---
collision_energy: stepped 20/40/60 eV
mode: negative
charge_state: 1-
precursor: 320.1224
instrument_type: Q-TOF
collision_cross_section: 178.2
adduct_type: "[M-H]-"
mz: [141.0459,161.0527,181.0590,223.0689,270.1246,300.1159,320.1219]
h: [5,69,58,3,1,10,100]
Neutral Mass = 321.1289
Precursor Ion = C16H16F2N3O2-
Fragments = 300.1159 C16H15FN3O2-, 181.0590 C9H7F2N2-, 141.0459 C9H5N2-
Neutral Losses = FH (hydrogen fluoride) to 300.1159
Formula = C16H17F2N3O2
Rdbe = 9
Groups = amide, lactam, benzene ring, indole
Smiles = O=C(CC1CCCC(=O)N1)Nc1ccc2ccn(C(F)F)c2c1
